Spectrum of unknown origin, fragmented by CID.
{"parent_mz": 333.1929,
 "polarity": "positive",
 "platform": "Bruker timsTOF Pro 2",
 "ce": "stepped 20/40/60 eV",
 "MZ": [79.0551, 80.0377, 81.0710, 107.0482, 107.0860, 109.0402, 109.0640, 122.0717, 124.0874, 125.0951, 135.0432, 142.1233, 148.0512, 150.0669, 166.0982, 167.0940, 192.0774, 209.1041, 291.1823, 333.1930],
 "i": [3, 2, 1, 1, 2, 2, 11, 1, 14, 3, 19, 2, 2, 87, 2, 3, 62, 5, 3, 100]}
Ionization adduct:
[M+H]+
What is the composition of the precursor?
C17H25N4O3+
Fragment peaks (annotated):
192.0774 C9H10N3O2+; 150.0669 C7H8N3O+; 135.0432 C8H7O2+
Elemental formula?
C17H24N4O3
In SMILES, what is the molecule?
CC(=O)N(C)c1ccc(NC(=O)NC2CCCC3OCCC23)cn1
